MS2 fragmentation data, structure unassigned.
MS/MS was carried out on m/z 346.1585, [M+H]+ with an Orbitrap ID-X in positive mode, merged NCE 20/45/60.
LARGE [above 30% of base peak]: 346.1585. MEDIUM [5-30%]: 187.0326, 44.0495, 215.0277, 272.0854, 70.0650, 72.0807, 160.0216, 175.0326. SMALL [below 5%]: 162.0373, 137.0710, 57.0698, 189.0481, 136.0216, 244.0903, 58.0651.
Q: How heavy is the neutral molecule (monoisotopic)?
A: 345.1511
Q: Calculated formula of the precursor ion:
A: C18H24N3O2S+
Q: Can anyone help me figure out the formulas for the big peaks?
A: 215.0277 C11H7N2OS+, 187.0326 C10H7N2S+, 44.0495 C2H6N+
Q: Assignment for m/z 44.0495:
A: C2H6N+
Q: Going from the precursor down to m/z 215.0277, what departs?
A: C7H17NO
Q: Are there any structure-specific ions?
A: 57.0698 = butyl cation
Q: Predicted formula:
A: C18H23N3O2S
Q: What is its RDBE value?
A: 9
Q: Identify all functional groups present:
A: ketone, benzene ring, thiazole
Q: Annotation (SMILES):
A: O(CCCC)CCCN1CC(=O)C(c2nc3ccccc3s2)=C1N
